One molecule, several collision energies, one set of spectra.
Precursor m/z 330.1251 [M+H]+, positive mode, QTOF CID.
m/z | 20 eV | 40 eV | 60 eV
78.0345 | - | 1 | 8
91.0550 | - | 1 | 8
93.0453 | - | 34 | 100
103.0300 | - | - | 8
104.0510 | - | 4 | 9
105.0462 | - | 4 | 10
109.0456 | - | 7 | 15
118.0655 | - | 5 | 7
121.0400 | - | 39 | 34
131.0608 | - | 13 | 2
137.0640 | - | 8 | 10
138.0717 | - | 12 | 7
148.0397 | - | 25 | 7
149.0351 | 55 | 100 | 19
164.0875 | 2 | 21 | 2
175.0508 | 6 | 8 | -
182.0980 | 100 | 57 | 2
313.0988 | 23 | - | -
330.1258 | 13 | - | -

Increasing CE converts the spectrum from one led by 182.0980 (C10H13FNO+) to one led by 93.0453 (C5H5N2+).
fragments: 313.0988 C17H14FN2O3+, 182.0980 C10H13FNO+, 164.0875 C10H11FN+, 149.0351 C7H5N2O2+, 148.0397 C8H6NO2+, 138.0717 C8H9FN+, 131.0608 C8H7N2+, 121.0400 C6H5N2O+
formula: C17H16FN3O3
name: 3-[2-(2-fluorophenyl)morpholine-4-carbonyl]pyridine-2-carboxamide
smiles: NC(=O)c1ncccc1C(=O)N1CCOC(c2ccccc2F)C1
